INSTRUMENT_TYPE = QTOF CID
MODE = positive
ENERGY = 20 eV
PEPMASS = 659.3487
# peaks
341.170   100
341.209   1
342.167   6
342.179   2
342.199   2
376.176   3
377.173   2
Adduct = [2M+Na]+
Neutral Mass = 318.1804
Formula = C15H22N6O2
Fragments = 341.170 C15H22N6NaO2+
